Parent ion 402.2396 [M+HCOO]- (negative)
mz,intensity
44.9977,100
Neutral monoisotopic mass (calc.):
357.2416
Formula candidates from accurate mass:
C11H29F2N9O2 (+0.5 ppm), C21H31N3O2 (-0.6 ppm), C12H33FN7O2P (-1.0 ppm), C14H28FN9O (+3.7 ppm); 11 CHNOPSFCl formulas within 5 ppm
Formula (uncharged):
C21H31N3O2
Canonical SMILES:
O=C(CC1CCCCC1)NC1CCC(C(=O)NCc2ccccn2)CC1
Instrument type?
Orbitrap ID-X
CE:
NCE 60
